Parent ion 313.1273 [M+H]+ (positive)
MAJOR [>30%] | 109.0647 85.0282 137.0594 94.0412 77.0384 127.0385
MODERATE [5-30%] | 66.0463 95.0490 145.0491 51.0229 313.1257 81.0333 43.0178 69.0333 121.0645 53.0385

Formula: C15H20O7
Precursor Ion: C15H21O7+
Fragments: 137.0594 C8H9O2+, 109.0647 C7H9O+, 85.0282 C4H5O2+
Diagnostic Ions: 77.0384 = phenyl
Smiles: O1CC2OC(OC)C(O)C(O)C2OC1c1ccc(OC)cc1
Instrument: Orbitrap ID-X, MSn scans merged into one pseudo-MS2
Collision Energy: merged NCE 15/20/40/60
